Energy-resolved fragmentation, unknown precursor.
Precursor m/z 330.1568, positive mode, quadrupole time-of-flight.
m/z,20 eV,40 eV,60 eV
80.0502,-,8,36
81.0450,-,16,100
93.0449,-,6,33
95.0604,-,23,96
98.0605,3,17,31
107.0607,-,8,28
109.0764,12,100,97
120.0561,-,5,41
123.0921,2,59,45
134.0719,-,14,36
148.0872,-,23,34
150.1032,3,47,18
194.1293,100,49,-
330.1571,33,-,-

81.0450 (C4H5N2+) becomes the base peak at high energy, while 194.1293 (C10H16N3O+) holds that role at low energy.
Q: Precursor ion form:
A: [M+H]+
Q: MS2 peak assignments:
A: 194.1293 C10H16N3O+, 150.1032 C8H12N3+, 148.0872 C8H10N3+, 134.0719 C7H8N3+, 123.0921 C7H11N2+, 120.0561 C6H6N3+, 109.0764 C6H9N2+, 107.0607 C6H7N2+
Q: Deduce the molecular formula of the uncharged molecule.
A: C16H19N5O3
Q: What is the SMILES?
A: c1cc(-c2noc(CN3CCOC(c4cnn(CC)c4)C3)n2)co1
